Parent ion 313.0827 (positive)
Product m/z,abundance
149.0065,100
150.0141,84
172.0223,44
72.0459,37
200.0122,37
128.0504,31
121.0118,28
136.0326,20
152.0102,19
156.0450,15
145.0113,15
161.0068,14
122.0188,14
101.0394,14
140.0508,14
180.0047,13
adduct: [M+H]+
candidate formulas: C14H14F2N2O2S (+3.3 ppm), C9H15ClF2N6S (+6.0 ppm), C10H21N2O3PS2 (+7.4 ppm), C9H12F4N6S (-8.3 ppm), C8H15Cl2FN8 (-8.5 ppm); 71 CHNOPSFCl formulas within 10 ppm
formula: C14H14F2N2O2S
fragments: 72.0459 C3H6NO+
smiles: CN(C)C(=O)Cc1nc(-c2ccccc2OC(F)F)cs1
instrument: Bruker timsTOF Pro 2
collision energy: 60 eV
ccs: 164.5
